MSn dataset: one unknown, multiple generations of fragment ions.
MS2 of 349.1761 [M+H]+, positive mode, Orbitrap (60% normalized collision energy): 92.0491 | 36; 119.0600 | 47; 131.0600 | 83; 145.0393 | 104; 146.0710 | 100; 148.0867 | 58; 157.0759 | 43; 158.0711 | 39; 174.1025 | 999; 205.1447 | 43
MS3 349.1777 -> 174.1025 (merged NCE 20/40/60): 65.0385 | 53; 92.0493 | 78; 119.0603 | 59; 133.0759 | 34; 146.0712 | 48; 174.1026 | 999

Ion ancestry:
C19H21N6O+ -(C9H9N3O)-> C10H12N3+
Which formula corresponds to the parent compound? C19H20N6O
Suggested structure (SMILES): CN(C(=O)c1n[nH]c2ccccc12)C1CN(c2cc3c(nn2)CCC3)C1
Best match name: N-(1-{5H,6H,7H-cyclopenta[c]pyridazin-3-yl}azetidin-3-yl)-N-methyl-1H-indazole-3-carboxamide
